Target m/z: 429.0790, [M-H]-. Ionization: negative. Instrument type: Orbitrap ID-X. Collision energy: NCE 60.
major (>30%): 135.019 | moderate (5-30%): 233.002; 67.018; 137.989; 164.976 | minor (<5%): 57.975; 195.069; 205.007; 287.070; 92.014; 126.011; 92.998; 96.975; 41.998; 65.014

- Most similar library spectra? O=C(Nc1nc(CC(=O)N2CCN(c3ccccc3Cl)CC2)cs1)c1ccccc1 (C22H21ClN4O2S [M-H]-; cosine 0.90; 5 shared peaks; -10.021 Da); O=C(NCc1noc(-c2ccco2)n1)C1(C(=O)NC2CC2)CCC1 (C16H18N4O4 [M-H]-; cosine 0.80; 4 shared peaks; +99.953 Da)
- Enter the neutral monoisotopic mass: 430.0866
- Empirical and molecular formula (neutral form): C20H19ClN4O3S
- Annotated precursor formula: C20H18ClN4O3S-
- Which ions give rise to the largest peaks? 67.018 C4H3O-
- Predicted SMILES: O=C(Nc1nc(CC(=O)N2CCN(c3cccc(Cl)c3)CC2)cs1)c1ccco1
